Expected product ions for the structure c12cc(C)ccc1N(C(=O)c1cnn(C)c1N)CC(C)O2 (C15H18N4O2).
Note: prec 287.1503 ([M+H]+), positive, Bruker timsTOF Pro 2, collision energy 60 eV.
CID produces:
ABUNDANT (30-100%): [124.051 [C5H6N3O+],134.061 [C8H8NO+]]
LESS ABUNDANT (5-30%): [77.040 [C6H5+],94.066 [C6H8N+],97.040,107.050 [C7H7O+],146.061 [C9H8NO+],147.068 [C7H7N4+]]
